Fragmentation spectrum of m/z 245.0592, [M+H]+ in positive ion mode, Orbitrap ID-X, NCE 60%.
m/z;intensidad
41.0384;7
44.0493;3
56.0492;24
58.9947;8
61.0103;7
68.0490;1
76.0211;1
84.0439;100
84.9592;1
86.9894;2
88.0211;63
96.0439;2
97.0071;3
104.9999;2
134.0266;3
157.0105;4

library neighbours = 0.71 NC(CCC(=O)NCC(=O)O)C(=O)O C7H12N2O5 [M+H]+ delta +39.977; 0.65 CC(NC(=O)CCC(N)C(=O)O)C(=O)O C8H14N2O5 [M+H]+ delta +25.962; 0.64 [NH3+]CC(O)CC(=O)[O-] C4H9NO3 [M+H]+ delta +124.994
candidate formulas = C9H12N2O4S (+0.6 ppm), C9H18ClFS2 (-1.3 ppm), C7H14F2N2OS2 (+1.5 ppm), C12H8F4O (+3.3 ppm), C10H5FN6O (+4.2 ppm); 15 CHNOPSFCl formulas within 5 ppm
formula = C9H12N2O4S
name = Pidotimod
smiles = O=C1CCC(C(=O)N2CSCC2C(=O)O)N1
